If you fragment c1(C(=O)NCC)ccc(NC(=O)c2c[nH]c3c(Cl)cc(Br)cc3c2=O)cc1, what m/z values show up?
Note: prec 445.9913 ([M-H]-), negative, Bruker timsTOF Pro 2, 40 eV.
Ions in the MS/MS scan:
big peaks, >30%: 163.0865	255.9146	445.9883
mid-size peaks, 5-30%: 78.9193	255.9210	402.9867
